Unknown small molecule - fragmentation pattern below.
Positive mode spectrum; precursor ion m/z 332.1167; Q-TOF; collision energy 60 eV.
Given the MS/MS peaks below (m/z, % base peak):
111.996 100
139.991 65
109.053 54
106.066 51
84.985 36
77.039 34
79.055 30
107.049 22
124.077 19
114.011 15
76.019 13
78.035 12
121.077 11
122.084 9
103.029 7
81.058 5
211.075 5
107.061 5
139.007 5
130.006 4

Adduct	[M+H]+
Formula	C17H18ClN3O2
Smiles	Cc1ccc(NC(=O)C(C)C)cc1NC(=O)c1ccncc1Cl
Name	3-chloro-N-[2-methyl-5-(2-methylpropanamido)phenyl]pyridine-4-carboxamide
